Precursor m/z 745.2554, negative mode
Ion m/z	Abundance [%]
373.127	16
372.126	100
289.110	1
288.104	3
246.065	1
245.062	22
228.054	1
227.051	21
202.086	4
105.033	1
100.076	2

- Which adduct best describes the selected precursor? [2M-H]-
- Mass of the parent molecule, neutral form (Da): 373.1326
- Deduce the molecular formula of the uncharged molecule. C20H20FNO5
- Determine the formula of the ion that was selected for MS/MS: C40H39F2N2O10-
- In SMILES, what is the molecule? c1(F)ccc(COc2ccccc2C(=O)N2CCOC(CC(=O)O)C2)cc1
- Instrument: Bruker timsTOF Pro 2
- CE: 40 eV
- CCS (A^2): 271.8
